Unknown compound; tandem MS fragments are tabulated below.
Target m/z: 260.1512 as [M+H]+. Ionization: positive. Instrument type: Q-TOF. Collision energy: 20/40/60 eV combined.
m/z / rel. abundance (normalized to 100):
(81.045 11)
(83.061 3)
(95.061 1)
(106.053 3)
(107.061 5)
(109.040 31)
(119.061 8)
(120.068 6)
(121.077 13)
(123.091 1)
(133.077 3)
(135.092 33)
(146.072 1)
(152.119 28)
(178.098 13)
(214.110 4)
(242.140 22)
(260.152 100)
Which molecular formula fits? C13H17N5O
Name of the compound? N-({5H,6H,7H,8H-imidazo[1,2-a]pyridin-7-yl}methyl)-2-methyl-1H-imidazole-4-carboxamide
Which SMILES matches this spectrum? Cc1nc(C(=O)NCC2CCn3ccnc3C2)c[nH]1
